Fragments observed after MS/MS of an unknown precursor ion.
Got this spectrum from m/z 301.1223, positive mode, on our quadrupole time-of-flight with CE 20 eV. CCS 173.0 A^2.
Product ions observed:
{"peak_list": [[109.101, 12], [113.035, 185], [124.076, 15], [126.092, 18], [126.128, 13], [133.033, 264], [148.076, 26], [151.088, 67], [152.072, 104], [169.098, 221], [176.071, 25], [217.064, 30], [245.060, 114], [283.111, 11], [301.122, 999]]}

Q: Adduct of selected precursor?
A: [M+H]+
Q: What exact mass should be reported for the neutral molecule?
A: 300.1144
Q: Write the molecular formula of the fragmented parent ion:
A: C13H21N2O4S+
Q: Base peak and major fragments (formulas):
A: 169.098 C8H13N2O2+; 133.033 C5H9O2S+; 113.035 C4H5N2O2+
Q: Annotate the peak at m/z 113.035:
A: C4H5N2O2+
Q: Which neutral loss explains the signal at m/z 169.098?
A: C5H8O2S
Q: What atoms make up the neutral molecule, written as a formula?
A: C13H20N2O4S
Q: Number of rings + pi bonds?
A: 5
Q: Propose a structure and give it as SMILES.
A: CCC(C)c1cc(C(=O)NC2CCS(=O)(=O)CC2)on1
Q: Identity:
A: 3-(butan-2-yl)-N-(1,1-dioxo-1lambda6-thian-4-yl)-1,2-oxazole-5-carboxamide
